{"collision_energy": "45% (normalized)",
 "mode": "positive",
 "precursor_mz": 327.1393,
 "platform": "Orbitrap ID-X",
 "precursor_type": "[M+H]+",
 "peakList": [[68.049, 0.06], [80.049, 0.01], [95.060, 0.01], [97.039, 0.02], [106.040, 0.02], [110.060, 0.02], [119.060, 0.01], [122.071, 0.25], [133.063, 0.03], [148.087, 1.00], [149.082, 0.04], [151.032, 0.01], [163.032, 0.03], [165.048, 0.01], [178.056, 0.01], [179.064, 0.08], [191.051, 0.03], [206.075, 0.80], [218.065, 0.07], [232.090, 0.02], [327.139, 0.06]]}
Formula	C16H18N6S
Smiles	CCc1nc(N2CCN(c3ncccn3)CC2)c2ccsc2n1
